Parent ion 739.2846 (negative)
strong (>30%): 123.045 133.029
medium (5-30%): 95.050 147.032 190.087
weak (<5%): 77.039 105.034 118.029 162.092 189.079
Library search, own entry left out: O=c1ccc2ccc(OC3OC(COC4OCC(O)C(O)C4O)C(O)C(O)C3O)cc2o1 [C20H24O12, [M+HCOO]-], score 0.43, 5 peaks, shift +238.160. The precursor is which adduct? [M-H]-. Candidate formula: C37H48N4O8S2. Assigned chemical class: Organic acids and derivatives > Carboxylic acids and derivatives > Amino acids, peptides, and analogues. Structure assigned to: Odevixibat. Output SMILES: CCCCC1(CCCC)CN(c2ccccc2)c2cc(SC)c(OCC(=O)NC(C(=O)NC(CC)C(=O)O)c3ccc(O)cc3)cc2S(=O)(=O)N1. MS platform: Orbitrap ID-X. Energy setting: NCE 60%.
